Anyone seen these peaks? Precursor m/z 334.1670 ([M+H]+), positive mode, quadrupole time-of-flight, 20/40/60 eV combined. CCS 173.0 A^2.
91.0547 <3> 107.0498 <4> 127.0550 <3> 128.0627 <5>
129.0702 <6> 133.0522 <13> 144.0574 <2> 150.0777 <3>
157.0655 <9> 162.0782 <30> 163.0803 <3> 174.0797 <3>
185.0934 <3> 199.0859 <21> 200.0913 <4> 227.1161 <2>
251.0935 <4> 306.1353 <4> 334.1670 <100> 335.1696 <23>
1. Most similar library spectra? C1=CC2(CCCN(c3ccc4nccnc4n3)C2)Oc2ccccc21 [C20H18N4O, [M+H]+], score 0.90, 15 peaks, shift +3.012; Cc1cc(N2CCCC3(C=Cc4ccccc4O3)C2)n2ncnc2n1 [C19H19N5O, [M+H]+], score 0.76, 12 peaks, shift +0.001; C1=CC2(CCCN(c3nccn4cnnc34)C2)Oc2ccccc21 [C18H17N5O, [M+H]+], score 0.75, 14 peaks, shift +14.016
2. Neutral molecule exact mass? 333.1590
3. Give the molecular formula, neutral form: C19H19N5O
4. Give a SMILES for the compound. c12cnn(C)c1ncnc2N1CCCC2(C=Cc3ccccc3O2)C1
